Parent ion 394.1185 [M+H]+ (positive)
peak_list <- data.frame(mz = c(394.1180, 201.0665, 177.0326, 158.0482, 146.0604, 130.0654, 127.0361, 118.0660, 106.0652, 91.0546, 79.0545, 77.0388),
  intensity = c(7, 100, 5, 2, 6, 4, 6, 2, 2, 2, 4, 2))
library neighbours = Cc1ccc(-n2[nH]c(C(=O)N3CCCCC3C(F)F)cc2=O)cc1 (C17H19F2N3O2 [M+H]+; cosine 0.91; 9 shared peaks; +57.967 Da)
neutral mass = 393.1100
formula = C19H15F4N3O2
groups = amide; benzene ring; pyrazole; trifluoromethyl; aryl fluoride
name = 1-(4-methylphenyl)-5-oxo-N-[2,2,2-trifluoro-1-(4-fluorophenyl)ethyl]-2,5-dihydro-1H-pyrazole-3-carboxamide
smiles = Cc1ccc(-n2[nH]c(C(=O)NC(c3ccc(F)cc3)C(F)(F)F)cc2=O)cc1
instrument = Bruker timsTOF Pro 2
collision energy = 20/40/60 eV combined
ccs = 196.8
